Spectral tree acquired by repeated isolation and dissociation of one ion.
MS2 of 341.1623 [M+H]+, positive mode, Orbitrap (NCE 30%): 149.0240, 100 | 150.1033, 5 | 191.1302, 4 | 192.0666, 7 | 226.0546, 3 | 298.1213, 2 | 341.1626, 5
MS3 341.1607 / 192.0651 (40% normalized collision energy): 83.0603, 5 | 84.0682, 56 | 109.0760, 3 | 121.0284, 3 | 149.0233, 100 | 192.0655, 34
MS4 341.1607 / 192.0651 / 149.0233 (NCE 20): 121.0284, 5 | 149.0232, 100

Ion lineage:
C18H21N4O3+, minus C8H11N3 gives C10H10NO3+, minus C2H5N gives C8H5O3+
formula	C18H20N4O3
smiles	Cc1cnc(CN2CCN(C(=O)c3ccc4c(c3)OCO4)CC2)nc1
